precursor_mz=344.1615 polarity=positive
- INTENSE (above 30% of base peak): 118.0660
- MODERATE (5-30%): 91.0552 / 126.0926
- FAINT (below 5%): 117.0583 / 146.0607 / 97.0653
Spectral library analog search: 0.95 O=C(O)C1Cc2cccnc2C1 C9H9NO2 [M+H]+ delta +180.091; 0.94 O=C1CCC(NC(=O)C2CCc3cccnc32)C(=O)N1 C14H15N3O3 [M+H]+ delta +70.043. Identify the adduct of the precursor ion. [M+H]+. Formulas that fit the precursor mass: C12H27Cl2N5O2 (+0.1 ppm), C15H22FN3O5 (-0.4 ppm), C18H21N3O4 (+3.0 ppm), C12H22N7O3P (+6.0 ppm), C15H23ClFN5O (-9.6 ppm); 50 CHNOPSFCl formulas within 10 ppm. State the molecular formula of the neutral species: C18H21N3O4. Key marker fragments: 91.0552 = benzyl/tropylium. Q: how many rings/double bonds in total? 10. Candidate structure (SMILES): NC(=O)C12CCOCC1CN(C(=O)CN1C(=O)Cc3ccccc31)C2. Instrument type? Bruker timsTOF Pro 2. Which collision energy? 60 eV. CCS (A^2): 180.7.
